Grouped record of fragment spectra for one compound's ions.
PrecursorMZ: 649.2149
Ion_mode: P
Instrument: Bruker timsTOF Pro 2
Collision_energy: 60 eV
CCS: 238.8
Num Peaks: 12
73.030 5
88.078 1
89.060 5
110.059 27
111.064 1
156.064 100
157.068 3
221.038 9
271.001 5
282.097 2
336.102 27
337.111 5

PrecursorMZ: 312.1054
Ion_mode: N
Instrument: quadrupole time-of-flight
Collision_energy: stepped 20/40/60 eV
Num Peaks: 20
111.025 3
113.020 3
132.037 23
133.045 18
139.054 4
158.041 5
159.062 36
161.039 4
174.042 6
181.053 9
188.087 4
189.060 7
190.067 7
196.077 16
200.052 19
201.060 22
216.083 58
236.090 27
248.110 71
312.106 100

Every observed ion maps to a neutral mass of 313.1128 from 649.2149 as [2M+Na]+; 313.1127 from 312.1054 as [M-H]-.
1. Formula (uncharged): C15H17F2NO4
2. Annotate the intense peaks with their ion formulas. from the [M-H]- precursor, 236.090 C13H12F2NO-, 216.083 C13H11FNO-, 201.060 C12H8FNO-, 200.052 C12H7FNO-, 132.037 C9H5F-
3. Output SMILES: COCCN(CC(=O)O)C(=O)C1CC1c1c(F)cccc1F
